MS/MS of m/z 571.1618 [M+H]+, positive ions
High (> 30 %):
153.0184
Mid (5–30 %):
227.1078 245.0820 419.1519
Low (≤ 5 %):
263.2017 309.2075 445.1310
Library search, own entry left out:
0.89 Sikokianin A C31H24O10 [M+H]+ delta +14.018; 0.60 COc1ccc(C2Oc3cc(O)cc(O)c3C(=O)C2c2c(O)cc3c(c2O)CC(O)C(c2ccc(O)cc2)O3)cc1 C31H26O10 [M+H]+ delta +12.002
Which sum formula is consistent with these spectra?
C32H26O10
What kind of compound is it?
Biflavonoids and polyflavonoids
State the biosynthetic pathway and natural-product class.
Shikimates and Phenylpropanoids; Flavonoids; Flavanones
Output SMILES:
COc1ccc(C2Oc3cc(O)cc(O)c3C(=O)C2C2C(=O)c3c(O)cc(O)cc3OC2c2ccc(OC)cc2)cc1
Identified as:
(-)-CHAMAEJASMENIN B
Which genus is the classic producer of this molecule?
Stellera
Which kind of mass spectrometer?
Orbitrap ID-X
Which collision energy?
NCE 15
